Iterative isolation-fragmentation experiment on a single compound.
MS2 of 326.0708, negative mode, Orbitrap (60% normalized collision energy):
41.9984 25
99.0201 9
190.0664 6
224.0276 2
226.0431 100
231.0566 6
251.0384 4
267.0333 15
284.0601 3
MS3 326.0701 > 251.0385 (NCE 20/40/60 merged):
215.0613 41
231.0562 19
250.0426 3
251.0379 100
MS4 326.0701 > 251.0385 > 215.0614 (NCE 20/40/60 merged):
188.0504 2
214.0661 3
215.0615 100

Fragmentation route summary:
C17H13ClN3O2- -(C2H5NO2)-> C15H8ClN2- -(ClH)-> C15H7N2-
1. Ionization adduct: [M-H]-
2. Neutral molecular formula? C17H14ClN3O2
3. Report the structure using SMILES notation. CC(=O)NNC(=O)c1[nH]c2ccc(Cl)cc2c1-c1ccccc1
4. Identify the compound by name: N'-acetyl-5-chloro-3-phenyl-1H-indole-2-carbohydrazide
